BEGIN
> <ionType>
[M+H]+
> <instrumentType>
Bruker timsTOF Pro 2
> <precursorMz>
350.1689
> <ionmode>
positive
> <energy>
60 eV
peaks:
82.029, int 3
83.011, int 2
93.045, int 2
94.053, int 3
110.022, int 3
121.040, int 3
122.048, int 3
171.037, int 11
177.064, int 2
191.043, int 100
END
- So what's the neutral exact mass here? 349.1613
- Parent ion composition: C15H23F3N3O3+
- Fragment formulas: 191.043 C7H6F3N2O+, 82.029 C4H4NO+
- Determine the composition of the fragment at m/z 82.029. C4H4NO+
- what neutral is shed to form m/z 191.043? C8H17NO2
- Predicted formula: C15H22F3N3O3
- How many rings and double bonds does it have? 5
- Structural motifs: amide; methoxy; morpholine; pyrazole; trifluoromethyl
- SMILES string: COCC1CN(C(=O)c2cn(CC(F)(F)F)nc2C)CC(C)(C)O1
- Which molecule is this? 6-(methoxymethyl)-2,2-dimethyl-4-[3-methyl-1-(2,2,2-trifluoroethyl)-1H-pyrazole-4-carbonyl]morpholine
